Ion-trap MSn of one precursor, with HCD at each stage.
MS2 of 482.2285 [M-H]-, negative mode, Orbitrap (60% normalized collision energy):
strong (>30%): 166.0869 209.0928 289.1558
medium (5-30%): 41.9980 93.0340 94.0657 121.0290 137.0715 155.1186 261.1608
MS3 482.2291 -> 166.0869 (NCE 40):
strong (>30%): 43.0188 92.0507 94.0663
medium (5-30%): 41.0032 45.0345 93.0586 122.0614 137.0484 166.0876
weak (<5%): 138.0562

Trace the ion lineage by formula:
C26H32N3O6- -(C17H20N2O4)-> C9H12NO2-
MolecularFormula: C26H33N3O6. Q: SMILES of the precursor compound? CCOC(=O)c1c(C)[nH]c(C(=O)N2CCC(C(C)C(=O)NCc3ccc4c(c3)OCO4)CC2)c1C.
